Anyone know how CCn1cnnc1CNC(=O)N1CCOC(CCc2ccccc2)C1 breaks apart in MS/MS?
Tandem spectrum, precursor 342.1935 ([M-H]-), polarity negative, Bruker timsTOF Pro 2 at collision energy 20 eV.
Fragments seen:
- 123.032 (3) "C4H3N4O-"
- 123.068 (7) "C5H7N4-"
- 133.066 (100) "C9H9O-"
- 169.072 (7)
- 190.122 (18) "C12H16NO-"
- 342.193 (66) "C18H24N5O2-"
Ion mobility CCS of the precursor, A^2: 189.0
